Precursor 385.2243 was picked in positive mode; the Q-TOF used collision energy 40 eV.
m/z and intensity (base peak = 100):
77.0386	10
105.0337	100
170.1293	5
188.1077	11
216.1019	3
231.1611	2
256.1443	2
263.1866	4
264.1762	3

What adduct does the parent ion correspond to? [M+H]+. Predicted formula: C21H28N4O3. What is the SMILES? COCCn1nc(C)c(NC(=O)C2CCCN(C(=O)c3ccccc3)C2)c1C.
